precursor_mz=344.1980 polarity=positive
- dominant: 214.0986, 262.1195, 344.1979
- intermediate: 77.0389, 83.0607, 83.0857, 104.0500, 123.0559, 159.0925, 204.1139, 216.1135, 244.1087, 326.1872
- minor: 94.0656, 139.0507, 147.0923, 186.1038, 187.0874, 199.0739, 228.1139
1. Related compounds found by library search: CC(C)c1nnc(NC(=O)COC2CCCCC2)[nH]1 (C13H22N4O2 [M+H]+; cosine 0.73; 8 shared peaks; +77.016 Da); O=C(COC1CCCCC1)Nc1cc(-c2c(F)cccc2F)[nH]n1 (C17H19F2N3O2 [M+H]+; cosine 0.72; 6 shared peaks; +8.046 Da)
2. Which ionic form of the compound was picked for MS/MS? [M+H]+
3. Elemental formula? C19H25N3O3
4. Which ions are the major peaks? 262.1195 C13H16N3O3+; 216.1135 C12H14N3O+; 214.0986 C12H12N3O+; 204.1139 C11H14N3O+; 83.0857 C6H11+
5. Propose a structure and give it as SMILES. Cc1c(NC(=O)COC2CCCCC2)c(=O)n(-c2ccccc2)n1C
6. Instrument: Bruker timsTOF Pro 2
7. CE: 20/40/60 eV combined
8. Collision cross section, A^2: 188.8
